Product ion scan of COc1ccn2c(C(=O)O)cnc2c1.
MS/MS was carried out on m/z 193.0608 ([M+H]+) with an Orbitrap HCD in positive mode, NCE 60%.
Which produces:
>30%: [106.0525 [C6H6N2+]	134.0474 [C7H6N2O+]	150.0424 [C7H6N2O2+]]
5-30%: [105.0448 [C6H5N2+]	126.0549	133.0397 [C7H5N2O+]	149.0709 [C8H9N2O+]	178.0374 [C8H6N2O3+]]
<5%: [78.0338	79.0416	80.0494	93.0209	104.0368 [C6H4N2+]	108.0443	148.0631 [C8H8N2O+]	193.0606 [C9H9N2O3+]]
